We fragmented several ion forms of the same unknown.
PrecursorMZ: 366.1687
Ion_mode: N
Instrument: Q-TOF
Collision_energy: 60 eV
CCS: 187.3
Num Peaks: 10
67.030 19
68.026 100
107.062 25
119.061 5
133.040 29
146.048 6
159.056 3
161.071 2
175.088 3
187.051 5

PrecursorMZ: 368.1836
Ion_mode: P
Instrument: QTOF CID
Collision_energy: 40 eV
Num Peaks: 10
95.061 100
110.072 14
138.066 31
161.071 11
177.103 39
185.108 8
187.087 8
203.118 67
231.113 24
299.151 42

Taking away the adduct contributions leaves 367.1760 from 366.1687 as [M-H]-; 367.1763 from 368.1836 as [M+H]+.
From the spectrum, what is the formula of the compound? C18H21N7O2
Which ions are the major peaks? from the [M-H]- precursor, 187.051 C10H7N2O2-; 133.040 C7H5N2O-; 107.062 C6H7N2-; 68.026 C2H2N3-; 67.030 C3H3N2-
Give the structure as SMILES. CC(C(=O)Nc1cccc(NC(=O)CCCn2cncn2)c1)n1cccn1
